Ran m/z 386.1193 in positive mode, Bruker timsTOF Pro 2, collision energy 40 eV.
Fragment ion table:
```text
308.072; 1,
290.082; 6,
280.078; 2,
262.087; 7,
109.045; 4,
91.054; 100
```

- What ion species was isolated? [M+H]+
- What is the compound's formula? C24H16FNO3
- Any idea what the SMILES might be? O=C1c2oc3ccccc3c(=O)c2C(c2ccc(F)cc2)N1Cc1ccccc1
